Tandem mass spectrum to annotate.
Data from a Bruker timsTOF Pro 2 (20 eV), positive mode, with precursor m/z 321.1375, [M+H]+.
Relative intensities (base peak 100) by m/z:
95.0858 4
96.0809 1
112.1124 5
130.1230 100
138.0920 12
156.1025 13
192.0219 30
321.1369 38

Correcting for [M+H]+, the parent compound comes out at 321.1375 - 1.0073 = 320.1302 Da.
formula_candidates=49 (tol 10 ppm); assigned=C17H21ClN2O2; error=+3.3 ppm; rdbe=8
Diagnostic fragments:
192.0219 C10H7ClNO+, loss of C7H15NO
156.1025 C8H14NO2+, loss of C9H8ClN
138.0920 C8H12NO+, loss of C9H10ClNO
130.1230 C7H16NO+, loss of C10H6ClNO
112.1124 C7H14N+, loss of C10H8ClNO2
Taken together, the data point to [(2S,4S)-1-(5-chloro-7-methyl-1H-indole-2-carbonyl)-2-methylpiperidin-4-yl]methanol (C17H21ClN2O2; Cc1cc(Cl)cc2cc(C(=O)N3CCC(CO)CC3C)[nH]c12).
